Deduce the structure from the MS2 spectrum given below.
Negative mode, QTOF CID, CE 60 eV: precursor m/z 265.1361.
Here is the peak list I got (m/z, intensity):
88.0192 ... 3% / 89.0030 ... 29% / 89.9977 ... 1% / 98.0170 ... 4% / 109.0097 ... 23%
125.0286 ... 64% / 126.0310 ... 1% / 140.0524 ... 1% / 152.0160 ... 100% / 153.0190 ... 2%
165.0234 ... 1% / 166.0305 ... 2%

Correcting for [M-H]-, the parent compound comes out at 265.1361 + 1.0073 = 266.1434 Da.
Of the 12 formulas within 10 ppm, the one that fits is C14H19FN2O2 (+1.2 ppm, RDBE 6).
How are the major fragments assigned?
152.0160 C7H3FNO2-, loss of C7H15N
125.0286 C6H4FNO-, loss of C8H14NO
109.0097 C6H2FO-, loss of C8H16N2O
89.0030 C6HO-, loss of C8H17FN2O
Fragments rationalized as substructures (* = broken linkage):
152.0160 *Oc1cc(F)cc(NC(*)=O)c1
125.0286 *Nc1cc(F)cc(O*)c1
109.0097 *Oc1cc(*)cc(F)c1
Final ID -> c1(NC(=O)CC2CCNCC2)cc(F)cc(OC)c1 | C14H19FN2O2
